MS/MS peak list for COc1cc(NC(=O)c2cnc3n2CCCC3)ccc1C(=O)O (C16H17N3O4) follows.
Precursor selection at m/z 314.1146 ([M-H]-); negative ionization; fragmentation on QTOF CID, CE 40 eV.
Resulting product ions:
118.0292[10] / 121.0768[86] / 134.0245[28] / 148.0405[6] / 178.0148[5] / 184.0646[9] / 199.0748[4] / 200.0953[3] /
211.0883[11] / 226.0623[3] / 227.0715[3] / 227.1066[2] / 254.0942[100] / 270.0522[4] / 270.1250[16] / 298.0848[19] /
314.1159[10]
CCS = 179.5
